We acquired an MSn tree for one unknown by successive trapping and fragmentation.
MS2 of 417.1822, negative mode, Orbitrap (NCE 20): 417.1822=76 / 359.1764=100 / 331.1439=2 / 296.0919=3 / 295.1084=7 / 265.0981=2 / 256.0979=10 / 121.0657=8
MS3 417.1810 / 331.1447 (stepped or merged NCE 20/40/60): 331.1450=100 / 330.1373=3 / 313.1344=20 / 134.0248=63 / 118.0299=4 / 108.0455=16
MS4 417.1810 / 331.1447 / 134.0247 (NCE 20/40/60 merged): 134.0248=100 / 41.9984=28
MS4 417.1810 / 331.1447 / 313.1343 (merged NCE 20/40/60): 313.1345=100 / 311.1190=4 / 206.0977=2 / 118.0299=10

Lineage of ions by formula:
C25H25N2O4-, minus C4H6O2 gives C21H19N2O2-, minus C14H15N gives C7H4NO2-
C25H25N2O4-, minus C4H6O2 gives C21H19N2O2-, minus H2O gives C21H17N2O-
adduct	[M-H]-
formula	C25H26N2O4
smiles	CCOc1ccccc1NC(=O)c1cccc(NC(=O)COc2c(C)cccc2C)c1
